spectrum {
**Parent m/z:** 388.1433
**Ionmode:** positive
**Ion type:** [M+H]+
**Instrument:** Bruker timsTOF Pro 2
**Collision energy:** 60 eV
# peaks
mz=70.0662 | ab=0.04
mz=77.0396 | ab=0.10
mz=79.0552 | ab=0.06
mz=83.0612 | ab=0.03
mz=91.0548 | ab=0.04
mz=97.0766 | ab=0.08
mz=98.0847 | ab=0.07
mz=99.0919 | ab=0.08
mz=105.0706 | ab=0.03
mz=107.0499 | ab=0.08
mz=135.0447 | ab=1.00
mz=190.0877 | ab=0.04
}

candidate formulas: C20H22ClN3O3 (+2.7 ppm), C13H25NO12 (-4.3 ppm), C14H23F2NO9 (+5.0 ppm), C25H22ClNO (-7.7 ppm), C13H18F5N5O3 (+7.9 ppm); 110 CHNOPSFCl formulas within 10 ppm
formula: C20H22ClN3O3
smiles: O=C(CN1CCN(Cc2cccc(C(=O)O)c2)CC1)Nc1ccccc1Cl
